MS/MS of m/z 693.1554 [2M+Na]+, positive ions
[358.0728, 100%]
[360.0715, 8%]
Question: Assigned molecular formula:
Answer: C16H17NO5S
Question: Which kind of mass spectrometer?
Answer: Bruker timsTOF Pro 2
Question: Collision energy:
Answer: 20 eV
Question: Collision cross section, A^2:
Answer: 254.1
